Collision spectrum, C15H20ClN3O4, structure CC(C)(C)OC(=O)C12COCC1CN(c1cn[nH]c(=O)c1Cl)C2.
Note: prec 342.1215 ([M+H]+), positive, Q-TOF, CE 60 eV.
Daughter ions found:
80.050: 12 <C5H6N+> / 104.050: 8 <C7H6N+> / 129.994: 8 <C4H3ClN2O+> / 131.001: 27 <C4H4ClN2O+> / 146.012: 9 <C4H5ClN3O+> / 148.050: 8 <C7H6N3O+> / 158.012: 100 <C5H5ClN3O+> / 174.067: 58 <C9H8N3O+> / 176.082: 21 <C9H10N3O+> / 202.062: 9 <C10H8N3O2+> / 220.072: 17 <C10H10N3O3+> / 286.059: 29 <C11H13ClN3O4+>
